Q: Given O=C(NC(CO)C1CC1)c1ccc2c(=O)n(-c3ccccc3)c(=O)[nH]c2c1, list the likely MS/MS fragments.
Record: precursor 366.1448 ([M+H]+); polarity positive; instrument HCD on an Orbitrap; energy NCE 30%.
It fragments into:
Intense (above 30% of base peak): 67.0539 [C5H7+], 265.0605 [C15H9N2O3+], 282.0873 [C15H12N3O3+]
Moderate (5-30%): 43.0177 [C2H3O+], 57.0696 [C4H9+], 84.0804 [C5H10N+], 107.0487, 120.0439, 163.0499 [C8H7N2O2+], 189.0293 [C9H5N2O3+], 239.0813 [C14H11N2O2+], 366.1441 [C20H20N3O4+]
